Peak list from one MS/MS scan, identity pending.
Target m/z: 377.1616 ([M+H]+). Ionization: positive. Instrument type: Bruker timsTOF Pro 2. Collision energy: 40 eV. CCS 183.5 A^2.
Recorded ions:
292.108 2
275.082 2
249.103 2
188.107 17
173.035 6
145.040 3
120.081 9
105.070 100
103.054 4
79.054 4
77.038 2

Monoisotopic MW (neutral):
376.1535
What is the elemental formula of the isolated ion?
C21H21N4O3+
Can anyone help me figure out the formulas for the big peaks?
188.107 C12H14NO+, 173.035 C9H5N2O2+, 145.040 C8H5N2O+, 120.081 C8H10N+, 105.070 C8H9+, 103.054 C8H7+, 79.054 C6H7+
What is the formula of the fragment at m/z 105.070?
C8H9+
Interpret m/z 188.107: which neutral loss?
C9H7N3O2
Indicative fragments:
77.038 = phenyl
Determine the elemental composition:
C21H20N4O3
rdbe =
14
Which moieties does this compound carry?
amide, lactam, benzene ring
Top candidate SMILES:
O=C(NCc1cccc(CN2CCCC2=O)c1)c1n[nH]c2ccccc2c1=O
